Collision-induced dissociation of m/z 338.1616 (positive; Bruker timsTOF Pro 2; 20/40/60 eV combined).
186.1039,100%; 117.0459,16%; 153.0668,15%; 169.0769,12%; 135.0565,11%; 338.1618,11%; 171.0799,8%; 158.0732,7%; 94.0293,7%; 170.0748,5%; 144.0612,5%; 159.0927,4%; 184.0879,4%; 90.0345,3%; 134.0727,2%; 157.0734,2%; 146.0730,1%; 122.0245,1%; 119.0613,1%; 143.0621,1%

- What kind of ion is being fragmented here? [M+H]+
- Candidate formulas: C18H19N5O2 (+1.3 ppm), C14H25ClFN3O3 (-7.5 ppm), C13H17F2N9 (-9.4 ppm); 38 CHNOPSFCl formulas within 10 ppm
- Molecular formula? C18H19N5O2
- Peak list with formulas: 186.1039 C11H12N3+, 169.0769 C11H9N2+, 153.0668 C7H9N2O2+, 135.0565 C7H7N2O+, 117.0459 C7H5N2+
- Neutral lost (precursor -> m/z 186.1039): C7H8N2O2
- Annotated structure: CNC(=O)c1cc(OC2CCN(c3nccc(C)c3C#N)C2)ccn1
